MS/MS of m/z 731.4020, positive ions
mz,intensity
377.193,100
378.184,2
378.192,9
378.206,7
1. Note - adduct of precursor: [2M+Na]+
2. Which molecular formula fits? C20H26N4O2
3. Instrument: Bruker timsTOF Pro 2
4. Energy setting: 40 eV
5. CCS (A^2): 270.6
